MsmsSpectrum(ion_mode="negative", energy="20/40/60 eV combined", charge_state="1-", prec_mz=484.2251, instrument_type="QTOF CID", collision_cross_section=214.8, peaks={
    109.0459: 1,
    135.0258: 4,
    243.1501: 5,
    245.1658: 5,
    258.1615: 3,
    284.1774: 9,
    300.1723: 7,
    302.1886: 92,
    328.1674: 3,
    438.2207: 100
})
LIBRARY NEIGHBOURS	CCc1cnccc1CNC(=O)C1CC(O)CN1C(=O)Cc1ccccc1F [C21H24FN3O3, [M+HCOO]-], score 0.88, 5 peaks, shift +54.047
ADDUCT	[M+HCOO]-
FORMULA	C25H30FN3O3
FRAGMENTS	438.2207 C25H29FN3O3-, 284.1774 C17H22N3O-, 245.1658 C15H21N2O-, 243.1501 C15H19N2O-, 135.0258 C8H4FO-
SMILES	C1C(O)CC(C(=O)NC2CC(C)N(Cc3ccccc3)C2)N1C(=O)Cc1ccccc1F
